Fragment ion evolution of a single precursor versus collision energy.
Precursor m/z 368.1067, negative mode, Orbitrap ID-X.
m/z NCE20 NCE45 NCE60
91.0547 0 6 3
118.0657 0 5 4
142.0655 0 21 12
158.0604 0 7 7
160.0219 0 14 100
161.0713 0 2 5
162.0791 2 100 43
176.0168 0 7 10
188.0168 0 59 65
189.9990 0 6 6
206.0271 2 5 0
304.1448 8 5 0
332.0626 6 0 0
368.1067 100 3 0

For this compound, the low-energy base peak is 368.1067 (C19H18N3O3S-) and the high-energy base peak is 160.0219 (C9H6NS-).
{"adduct": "[M-H]-", "fragments": "188.0168 C10H6NOS-, 176.0168 C9H6NOS-, 162.0791 C9H10N2O-, 160.0219 C9H6NS-", "formula": "C19H19N3O3S", "smiles": "CNC(=O)Cc1ccc(NS(=O)(=O)c2c(C)ccc3cccnc23)cc1"}
